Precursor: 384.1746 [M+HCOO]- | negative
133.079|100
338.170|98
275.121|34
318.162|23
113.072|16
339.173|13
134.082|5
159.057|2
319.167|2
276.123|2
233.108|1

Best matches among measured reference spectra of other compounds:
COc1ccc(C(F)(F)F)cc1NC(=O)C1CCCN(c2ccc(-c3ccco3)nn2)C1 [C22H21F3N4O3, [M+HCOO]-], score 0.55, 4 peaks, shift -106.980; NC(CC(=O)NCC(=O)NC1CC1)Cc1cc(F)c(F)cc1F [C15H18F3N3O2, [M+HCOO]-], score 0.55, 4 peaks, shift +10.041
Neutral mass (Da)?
339.1758
Elemental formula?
C17H23F2N3O2
Compound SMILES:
CC(NC(=O)NCC1(c2ccc(F)cc2)CCC1)C(=O)NCCF
Instrument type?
Bruker timsTOF Pro 2
Which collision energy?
20/40/60 eV combined
CCS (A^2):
189.2
